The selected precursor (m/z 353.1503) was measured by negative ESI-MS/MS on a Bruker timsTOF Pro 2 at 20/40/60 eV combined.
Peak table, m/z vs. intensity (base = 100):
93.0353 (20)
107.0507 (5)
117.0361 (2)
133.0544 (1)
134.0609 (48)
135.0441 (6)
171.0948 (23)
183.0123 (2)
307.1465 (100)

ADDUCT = [M+HCOO]-
FORMULA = C19H20N2O2
SMILES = O=C(NCc1ccc(C2CC2)cc1)NC1COc2ccccc21
